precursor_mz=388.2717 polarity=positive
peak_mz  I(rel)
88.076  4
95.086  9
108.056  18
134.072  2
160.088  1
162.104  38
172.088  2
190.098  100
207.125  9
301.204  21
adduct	[M+H]+
formula	C21H33N5O2
fragments	301.204 C17H25N4O+, 207.125 C10H15N4O+, 190.098 C10H12N3O+, 162.104 C9H12N3+, 108.056 C5H6N3+
groups	amide, tertiary amine, piperidine, morpholine
smiles	O=C(NCC1(N2CCOCC2)CCCCC1)C1CCN(c2cnccn2)CC1
name	N-{[1-(morpholin-4-yl)cyclohexyl]methyl}-1-(pyrazin-2-yl)piperidine-4-carboxamide
instrument	Bruker timsTOF Pro 2
collision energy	40 eV
ccs	192.3
